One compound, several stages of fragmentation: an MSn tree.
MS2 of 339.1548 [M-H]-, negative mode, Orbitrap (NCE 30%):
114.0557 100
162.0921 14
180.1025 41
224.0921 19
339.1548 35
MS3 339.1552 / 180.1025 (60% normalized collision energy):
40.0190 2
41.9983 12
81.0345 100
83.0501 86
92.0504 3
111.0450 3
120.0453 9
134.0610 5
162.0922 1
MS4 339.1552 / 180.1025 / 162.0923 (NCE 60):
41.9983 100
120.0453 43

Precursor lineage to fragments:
C16H23N2O6-, minus C6H9NO4 gives C10H14NO2-, minus H2O gives C10H12NO-
FORMULA: C16H24N2O6
CLASS: Carboxylic acids and derivatives / Amino acids, peptides, and analogues
NAME: Miridesap
SMILES: O=C(O)C1CCCN1C(=O)CCCCC(=O)N1CCCC1C(=O)O
